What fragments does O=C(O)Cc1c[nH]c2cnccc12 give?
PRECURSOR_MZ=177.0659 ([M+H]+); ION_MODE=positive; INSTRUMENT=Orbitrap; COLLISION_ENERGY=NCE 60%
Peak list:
131.0600[100]
132.0678[38]
104.0491[6]
105.0569[2]
159.0548[2]
